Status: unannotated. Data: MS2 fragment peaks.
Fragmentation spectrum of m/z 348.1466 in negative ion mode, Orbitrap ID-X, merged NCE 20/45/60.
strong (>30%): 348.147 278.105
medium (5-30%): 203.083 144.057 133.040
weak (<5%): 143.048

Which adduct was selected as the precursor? [M-H]-
If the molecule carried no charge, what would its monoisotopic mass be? 349.1539
Proposed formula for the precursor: C19H18N5O2-
What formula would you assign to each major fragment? 278.105 C15H12N5O-, 203.083 C11H11N2O2-, 144.057 C8H6N3-, 133.040 C7H5N2O-
m/z 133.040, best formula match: C7H5N2O-
Product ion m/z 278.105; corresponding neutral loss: C4H6O
What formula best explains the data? C19H19N5O2
Sum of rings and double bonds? 13
Groups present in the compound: amide, benzene ring
Structural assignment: CC(C)C(=O)Nc1cccc(NC(=O)c2cccc(-c3ncn[nH]3)c2)c1
